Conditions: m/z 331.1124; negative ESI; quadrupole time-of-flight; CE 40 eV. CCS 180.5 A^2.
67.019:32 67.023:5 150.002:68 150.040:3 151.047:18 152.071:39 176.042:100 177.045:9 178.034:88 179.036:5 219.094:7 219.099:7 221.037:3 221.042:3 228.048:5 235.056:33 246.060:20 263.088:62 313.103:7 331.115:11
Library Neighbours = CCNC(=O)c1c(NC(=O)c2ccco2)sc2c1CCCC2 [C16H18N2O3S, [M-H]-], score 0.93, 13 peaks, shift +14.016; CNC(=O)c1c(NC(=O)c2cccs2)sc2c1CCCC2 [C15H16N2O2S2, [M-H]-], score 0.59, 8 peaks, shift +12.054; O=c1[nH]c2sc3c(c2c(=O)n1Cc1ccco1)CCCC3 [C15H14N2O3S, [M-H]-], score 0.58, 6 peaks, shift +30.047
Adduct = [M-H]-
Candidate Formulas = C17H20N2O3S (+0.6 ppm), C14H18F6O2 (-4.3 ppm), C15H17FN6S (-6.8 ppm), C9H21FN4O6S (+9.3 ppm); 72 CHNOPSFCl formulas within 10 ppm
Formula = C17H20N2O3S
Rdbe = 9
Smiles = CCCNC(=O)c1c(NC(=O)c2ccco2)sc2c1CCCC2
